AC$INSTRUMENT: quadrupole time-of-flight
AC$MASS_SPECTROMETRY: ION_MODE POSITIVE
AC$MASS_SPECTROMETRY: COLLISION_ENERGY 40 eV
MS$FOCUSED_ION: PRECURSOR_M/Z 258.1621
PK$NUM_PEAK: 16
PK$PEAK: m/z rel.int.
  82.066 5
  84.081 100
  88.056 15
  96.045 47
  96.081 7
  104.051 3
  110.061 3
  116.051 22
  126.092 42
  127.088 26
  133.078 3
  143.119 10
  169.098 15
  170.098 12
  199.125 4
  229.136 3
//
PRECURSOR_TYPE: [M+H]+
What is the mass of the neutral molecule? 257.1540
Formulas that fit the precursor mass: C14H24ClNO (+0.7 ppm), C9H21F2N3O3 (-1.1 ppm), C13H24NO2P (+1.4 ppm), C12H20FN3O2 (+3.4 ppm), C7H21ClFN7 (+6.7 ppm); 7 CHNOPSFCl formulas within 10 ppm
Which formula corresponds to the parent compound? C12H20FN3O2
Which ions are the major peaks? 127.088 C6H11N2O+, 126.092 C7H12NO+, 84.081 C5H10N+
Assigned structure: CC(=O)NC1CCCN(C(=O)C2(F)CCNC2)C1
